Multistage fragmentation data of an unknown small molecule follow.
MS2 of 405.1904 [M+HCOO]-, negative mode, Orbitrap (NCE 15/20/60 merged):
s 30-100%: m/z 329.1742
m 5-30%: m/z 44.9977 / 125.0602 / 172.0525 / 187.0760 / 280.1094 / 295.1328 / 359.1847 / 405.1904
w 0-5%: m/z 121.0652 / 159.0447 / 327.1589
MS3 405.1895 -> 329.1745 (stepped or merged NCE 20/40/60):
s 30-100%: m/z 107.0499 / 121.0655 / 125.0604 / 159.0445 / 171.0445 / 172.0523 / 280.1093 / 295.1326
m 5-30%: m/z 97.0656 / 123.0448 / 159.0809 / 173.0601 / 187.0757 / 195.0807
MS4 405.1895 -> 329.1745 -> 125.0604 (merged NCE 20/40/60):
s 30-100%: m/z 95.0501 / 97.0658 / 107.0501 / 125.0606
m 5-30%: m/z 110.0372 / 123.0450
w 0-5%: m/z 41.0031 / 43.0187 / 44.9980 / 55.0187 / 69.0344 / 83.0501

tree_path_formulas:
C22H29O7- -(C2H4O3)-> C20H25O4- -(C13H16O2)-> C7H9O2-
formula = C21H28O5
class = Lipids and lipid-like molecules > Steroids and steroid derivatives > Hydroxysteroids
name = prednisolone
smiles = CC12C=CC(=O)C=C1CCC1C2C(O)CC2(C)C1CCC2(O)C(=O)CO
